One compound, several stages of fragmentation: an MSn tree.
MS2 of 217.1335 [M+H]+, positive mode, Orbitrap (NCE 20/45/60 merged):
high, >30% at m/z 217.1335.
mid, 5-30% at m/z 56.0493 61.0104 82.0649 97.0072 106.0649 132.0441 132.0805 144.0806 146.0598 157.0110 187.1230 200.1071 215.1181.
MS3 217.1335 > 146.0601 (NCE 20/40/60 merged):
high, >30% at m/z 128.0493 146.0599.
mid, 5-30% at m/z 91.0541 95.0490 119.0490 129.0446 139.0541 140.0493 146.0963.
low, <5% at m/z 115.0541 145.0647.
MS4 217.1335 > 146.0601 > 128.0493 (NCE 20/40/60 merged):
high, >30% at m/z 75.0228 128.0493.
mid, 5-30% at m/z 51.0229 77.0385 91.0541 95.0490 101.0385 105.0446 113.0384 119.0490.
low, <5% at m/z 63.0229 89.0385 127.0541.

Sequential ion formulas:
C13H17N2O+ -(C4H9N)-> C9H8NO+ -(H2O)-> C9H6N+
Molecular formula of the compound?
C13H16N2O
Give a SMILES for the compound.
C1CNCCC12Cc1ccccc1NC2=O
Compound:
1'H-Spiro[piperidine-4,3'-quinolin]-2'(4'H)-one
